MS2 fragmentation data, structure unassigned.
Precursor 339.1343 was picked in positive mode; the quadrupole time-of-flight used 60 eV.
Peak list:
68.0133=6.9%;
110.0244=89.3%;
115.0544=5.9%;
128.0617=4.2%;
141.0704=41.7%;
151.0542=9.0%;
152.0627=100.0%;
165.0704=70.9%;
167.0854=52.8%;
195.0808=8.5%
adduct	[M+H]+
formula	C19H18N2O4
name	3-[(5-methyl-1,3-oxazol-4-yl)formamido]-2-[(naphthalen-2-yl)methyl]propanoic acid
smiles	Cc1ocnc1C(=O)NCC(Cc1ccc2ccccc2c1)C(=O)O
